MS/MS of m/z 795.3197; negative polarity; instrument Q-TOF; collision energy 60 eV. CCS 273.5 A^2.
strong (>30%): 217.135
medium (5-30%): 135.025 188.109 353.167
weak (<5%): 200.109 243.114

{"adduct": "[2M-H]-", "neutral_mass": "398.1642", "formula": "C22H23FN2O4", "rdbe": "12", "smiles": "O=C(NC(C(=O)O)c1ccccc1)C1CCCN(C(=O)Cc2ccc(F)cc2)C1"}
